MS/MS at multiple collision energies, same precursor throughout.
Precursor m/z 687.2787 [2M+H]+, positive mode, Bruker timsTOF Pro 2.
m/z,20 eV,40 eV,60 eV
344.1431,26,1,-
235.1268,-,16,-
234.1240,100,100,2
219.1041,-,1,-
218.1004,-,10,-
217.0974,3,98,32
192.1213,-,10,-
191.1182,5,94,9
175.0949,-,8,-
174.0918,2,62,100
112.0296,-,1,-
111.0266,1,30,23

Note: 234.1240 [C12H16N3O2+] is the top peak at low CE, replaced by 174.0918 [C11H12NO+] once the energy is high.
Label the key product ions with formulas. 234.1240 C12H16N3O2+, 217.0974 C12H13N2O2+, 191.1182 C11H15N2O+, 174.0918 C11H12NO+, 111.0266 C6H7S+
Composition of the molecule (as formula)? C18H21N3O2S
Canonical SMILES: CC(NC(=O)NCc1cccc(N2CCCC2=O)c1)c1cccs1
Putative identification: 1-{[3-(2-oxopyrrolidin-1-yl)phenyl]methyl}-3-[1-(thiophen-2-yl)ethyl]urea
